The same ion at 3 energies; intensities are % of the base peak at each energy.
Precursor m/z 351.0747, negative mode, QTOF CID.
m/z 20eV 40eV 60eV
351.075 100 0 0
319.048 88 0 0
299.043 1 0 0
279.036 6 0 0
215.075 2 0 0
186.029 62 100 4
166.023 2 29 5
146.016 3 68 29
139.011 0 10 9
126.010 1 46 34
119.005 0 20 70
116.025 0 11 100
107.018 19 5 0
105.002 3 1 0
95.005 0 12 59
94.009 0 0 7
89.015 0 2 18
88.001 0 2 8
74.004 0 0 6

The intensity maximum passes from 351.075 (C12H14F3N4O3S-) at low energy to 116.025 (C6H2N3-) at high energy.
Adduct: [M-H]-
Formula: C12H15F3N4O3S
Name: 2-methoxy-N-{[6-(trifluoromethyl)-[1,2,4]triazolo[4,3-a]pyridin-3-yl]methyl}propane-1-sulfonamide
Smiles: COC(C)CS(=O)(=O)NCc1nnc2ccc(C(F)(F)F)cn12
